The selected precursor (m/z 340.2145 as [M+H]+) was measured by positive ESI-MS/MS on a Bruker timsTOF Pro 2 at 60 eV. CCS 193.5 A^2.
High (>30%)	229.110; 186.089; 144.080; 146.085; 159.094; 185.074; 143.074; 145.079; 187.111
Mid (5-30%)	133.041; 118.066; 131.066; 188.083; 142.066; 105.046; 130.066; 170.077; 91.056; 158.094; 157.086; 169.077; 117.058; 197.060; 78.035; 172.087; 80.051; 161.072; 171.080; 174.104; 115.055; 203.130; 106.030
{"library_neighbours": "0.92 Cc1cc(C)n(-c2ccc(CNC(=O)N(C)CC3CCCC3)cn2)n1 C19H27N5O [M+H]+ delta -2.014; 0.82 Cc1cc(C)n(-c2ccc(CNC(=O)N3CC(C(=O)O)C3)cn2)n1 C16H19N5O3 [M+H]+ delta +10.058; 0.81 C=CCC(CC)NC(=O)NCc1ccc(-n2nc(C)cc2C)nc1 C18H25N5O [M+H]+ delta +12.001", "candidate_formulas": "C16H26FN5O2 (+0.5 ppm), C15H33NO5S (-2.1 ppm), C19H25N5O (+3.9 ppm), C13H30FN5O2S (-9.4 ppm); 20 CHNOPSFCl formulas within 10 ppm", "formula": "C19H25N5O", "groups": "urea; pyridine; pyrazole", "smiles": "Cc1cc(C)n(-c2ccc(CNC(=O)NCC3CC=CCC3)cn2)n1", "name": "1-[(cyclohex-3-en-1-yl)methyl]-3-{[6-(3,5-dimethyl-1H-pyrazol-1-yl)pyridin-3-yl]methyl}urea"}
